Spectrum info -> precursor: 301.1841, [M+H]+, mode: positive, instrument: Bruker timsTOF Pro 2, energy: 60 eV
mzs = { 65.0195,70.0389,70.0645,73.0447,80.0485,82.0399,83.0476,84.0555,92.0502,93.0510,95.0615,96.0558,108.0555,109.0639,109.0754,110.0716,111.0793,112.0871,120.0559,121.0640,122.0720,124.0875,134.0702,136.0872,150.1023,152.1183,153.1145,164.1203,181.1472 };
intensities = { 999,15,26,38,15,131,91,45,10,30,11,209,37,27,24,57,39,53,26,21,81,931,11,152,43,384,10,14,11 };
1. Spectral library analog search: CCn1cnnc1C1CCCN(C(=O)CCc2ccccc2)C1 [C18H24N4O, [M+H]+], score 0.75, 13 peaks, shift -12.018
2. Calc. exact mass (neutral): 300.1762
3. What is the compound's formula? C14H22F2N4O
4. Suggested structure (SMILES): C1CC(c2nncn2CC)CN(C(=O)C(C)(C)C(F)F)C1
